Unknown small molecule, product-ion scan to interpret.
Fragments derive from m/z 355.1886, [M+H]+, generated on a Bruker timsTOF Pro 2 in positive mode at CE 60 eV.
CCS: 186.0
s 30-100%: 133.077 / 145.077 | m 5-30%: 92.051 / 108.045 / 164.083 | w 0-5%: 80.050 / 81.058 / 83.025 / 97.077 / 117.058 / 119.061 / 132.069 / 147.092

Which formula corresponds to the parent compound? C18H22N6O2
Report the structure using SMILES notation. CC(=O)NC1(c2nc(C)no2)CCN(Cc2cnc3ccc(C)cn23)C1
